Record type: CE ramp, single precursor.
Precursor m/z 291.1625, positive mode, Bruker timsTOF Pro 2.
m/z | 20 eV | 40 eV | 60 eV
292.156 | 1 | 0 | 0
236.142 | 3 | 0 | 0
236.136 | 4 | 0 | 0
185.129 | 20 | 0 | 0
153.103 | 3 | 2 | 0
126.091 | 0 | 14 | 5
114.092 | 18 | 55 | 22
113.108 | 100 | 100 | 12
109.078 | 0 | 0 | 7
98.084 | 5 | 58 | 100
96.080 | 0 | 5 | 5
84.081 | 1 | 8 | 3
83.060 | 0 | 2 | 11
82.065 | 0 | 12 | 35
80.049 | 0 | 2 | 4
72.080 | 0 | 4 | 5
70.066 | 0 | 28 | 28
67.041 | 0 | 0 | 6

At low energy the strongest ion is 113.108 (C6H13N2+), but at high energy 98.084 (C5H10N2+) outgrows it.
adduct: [M+H]+
fragments: 113.108 C6H13N2+, 98.084 C5H10N2+, 83.060 C4H7N2+, 82.065 C5H8N+, 70.066 C4H8N+
formula: C15H19FN4O
smiles: Cc1cc(-c2noc(CN3CCNC(C)C3)n2)ccc1F
